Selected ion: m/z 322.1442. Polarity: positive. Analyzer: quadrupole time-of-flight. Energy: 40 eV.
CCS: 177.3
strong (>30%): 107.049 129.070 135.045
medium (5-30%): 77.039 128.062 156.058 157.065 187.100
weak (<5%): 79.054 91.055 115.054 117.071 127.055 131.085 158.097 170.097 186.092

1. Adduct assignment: [M+H]+
2. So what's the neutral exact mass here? 321.1365
3. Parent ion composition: C20H20NO3+
4. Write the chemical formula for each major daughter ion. 157.065 C11H9O+, 156.058 C11H8O+, 135.045 C8H7O2+, 129.070 C10H9+, 107.049 C7H7O+
5. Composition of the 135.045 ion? C8H7O2+
6. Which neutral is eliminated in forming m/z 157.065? C9H11NO2
7. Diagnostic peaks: 91.055 = benzyl/tropylium; 77.039 = phenyl
8. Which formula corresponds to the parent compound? C20H19NO3
9. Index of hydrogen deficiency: 12
10. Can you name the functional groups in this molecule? carboxylic acid; amide; benzene ring
11. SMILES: CN(Cc1ccc(C(=O)O)cc1)C(=O)C1C2Cc3ccccc3C21
